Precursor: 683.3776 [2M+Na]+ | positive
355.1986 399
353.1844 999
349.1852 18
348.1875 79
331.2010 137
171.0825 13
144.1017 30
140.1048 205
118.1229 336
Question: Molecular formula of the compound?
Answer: C19H26N2O3
Question: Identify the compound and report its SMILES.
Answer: COc1ccc2cc(CNC(=O)N(CC(C)O)C(C)C)ccc2c1
Question: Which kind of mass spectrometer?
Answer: Bruker timsTOF Pro 2
Question: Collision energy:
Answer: 40 eV
Question: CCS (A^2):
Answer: 252.6
